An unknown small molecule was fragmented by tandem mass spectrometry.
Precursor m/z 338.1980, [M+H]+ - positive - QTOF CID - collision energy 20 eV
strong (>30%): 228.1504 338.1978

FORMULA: C19H23N5O
SMILES: CC(c1nc(C2CC2)no1)N1CCCC(c2nc3ccccc3[nH]2)C1
